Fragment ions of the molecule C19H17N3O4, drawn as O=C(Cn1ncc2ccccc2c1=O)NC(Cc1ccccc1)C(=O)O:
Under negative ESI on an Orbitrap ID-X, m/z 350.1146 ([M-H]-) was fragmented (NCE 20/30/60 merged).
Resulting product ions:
41.9979 187
71.0243 49
72.0083 122
91.0544 102
99.0192 58
102.0340 69
116.0496 122
118.0653 282
131.0366 67
132.0444 202
144.0443 95
145.0395 513
147.0439 307
159.0551 243
164.0703 943
175.0862 460
187.0498 178
219.0762 69
221.0955 81
350.1121 999
